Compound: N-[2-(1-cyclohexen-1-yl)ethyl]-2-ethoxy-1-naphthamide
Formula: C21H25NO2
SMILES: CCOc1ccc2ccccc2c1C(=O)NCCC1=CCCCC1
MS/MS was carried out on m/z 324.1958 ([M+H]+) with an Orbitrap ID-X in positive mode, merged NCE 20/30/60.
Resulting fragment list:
    67.0540/6
    115.0541/5
    143.0490/7
    171.0440/80
    181.0646/9
    199.0751/100
    324.1955/10
